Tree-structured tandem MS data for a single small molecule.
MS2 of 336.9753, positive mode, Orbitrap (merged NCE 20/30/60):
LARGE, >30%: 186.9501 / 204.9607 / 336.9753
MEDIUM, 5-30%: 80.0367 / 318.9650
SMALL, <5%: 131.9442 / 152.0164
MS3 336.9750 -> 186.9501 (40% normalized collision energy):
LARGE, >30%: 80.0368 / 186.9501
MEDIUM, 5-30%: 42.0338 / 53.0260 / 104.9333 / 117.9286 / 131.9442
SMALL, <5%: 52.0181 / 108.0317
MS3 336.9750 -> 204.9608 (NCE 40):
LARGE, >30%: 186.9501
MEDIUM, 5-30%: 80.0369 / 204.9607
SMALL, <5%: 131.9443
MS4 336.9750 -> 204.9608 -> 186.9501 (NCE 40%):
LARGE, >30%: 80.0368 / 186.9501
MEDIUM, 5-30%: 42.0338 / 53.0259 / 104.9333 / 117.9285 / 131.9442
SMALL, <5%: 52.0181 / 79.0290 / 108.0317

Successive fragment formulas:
C12H10BrN4OS+ -(C7H6N2S)-> C5H4BrN2O+
Give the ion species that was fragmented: [M+H]+. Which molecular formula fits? C12H9BrN4OS. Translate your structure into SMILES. s1c(NC(=O)c2nn(C)cc2Br)nc2ccccc12.
